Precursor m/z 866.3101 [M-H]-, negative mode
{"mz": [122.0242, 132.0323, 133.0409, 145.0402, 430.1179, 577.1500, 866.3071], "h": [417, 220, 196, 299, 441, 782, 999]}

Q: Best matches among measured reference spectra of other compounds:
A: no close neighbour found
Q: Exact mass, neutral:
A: 867.3181
Q: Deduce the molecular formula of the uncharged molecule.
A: C45H50ClN7O7S
Q: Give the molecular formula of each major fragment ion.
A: 133.0409 C7H5N2O-
Q: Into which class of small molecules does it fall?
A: Piperazines
Q: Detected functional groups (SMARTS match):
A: amide; tertiary amine; aniline nitrogen; nitro; sulfonamide; benzene ring; pyridine
Q: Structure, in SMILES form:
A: CC1(C)CCC(CN2CCN(c3ccc(C(=O)NS(=O)(=O)c4ccc(NCC5CCOCC5)c([N+](=O)[O-])c4)c(Oc4cnc5[nH]ccc5c4)c3)CC2)=C(c2ccc(Cl)cc2)C1
Q: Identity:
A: Venetoclax
Q: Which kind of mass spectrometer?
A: Orbitrap ID-X, MSn scans merged into one pseudo-MS2
Q: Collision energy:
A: merged NCE 20/40/45/60
